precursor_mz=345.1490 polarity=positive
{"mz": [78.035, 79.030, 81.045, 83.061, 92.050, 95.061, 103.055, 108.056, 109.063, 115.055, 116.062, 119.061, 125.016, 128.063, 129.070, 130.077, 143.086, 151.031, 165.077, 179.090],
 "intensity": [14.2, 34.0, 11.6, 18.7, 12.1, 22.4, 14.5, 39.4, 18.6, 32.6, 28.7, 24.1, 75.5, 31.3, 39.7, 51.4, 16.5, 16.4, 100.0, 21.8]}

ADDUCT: [M+H]+
FORMULA: C18H21ClN4O
FRAGMENTS: 165.077 C7H9N4O+; 130.077 C10H10+; 129.070 C10H9+; 128.063 C10H8+; 125.016 C7H6Cl+; 115.055 C9H7+; 108.056 C5H6N3+; 79.030 C4H3N2+
SMILES: CNC(=O)c1ccc(N2CCC(C)(c3cccc(Cl)c3)CC2)nn1
INSTRUMENT: Bruker timsTOF Pro 2
COLLISION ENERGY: 60 eV
